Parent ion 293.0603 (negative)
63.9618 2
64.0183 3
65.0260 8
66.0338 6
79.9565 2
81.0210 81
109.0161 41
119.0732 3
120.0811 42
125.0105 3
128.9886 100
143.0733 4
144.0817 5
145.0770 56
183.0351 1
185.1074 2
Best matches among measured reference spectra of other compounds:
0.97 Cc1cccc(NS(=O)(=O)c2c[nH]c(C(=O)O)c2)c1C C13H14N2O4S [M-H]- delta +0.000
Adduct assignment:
[M-H]-
Give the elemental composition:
C13H14N2O4S
For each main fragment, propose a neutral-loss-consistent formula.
128.9886 C4H3NO2S-, 120.0811 C8H10N-, 109.0161 C5H3NO2-
What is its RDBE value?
8
Structure, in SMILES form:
Cc1ccc(C)c(NS(=O)(=O)c2c[nH]c(C(=O)O)c2)c1
What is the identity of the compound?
4-[(2,5-dimethylphenyl)sulfamoyl]-1H-pyrrole-2-carboxylic acid
MS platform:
Bruker timsTOF Pro 2
Which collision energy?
40 eV
Collision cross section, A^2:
237.6
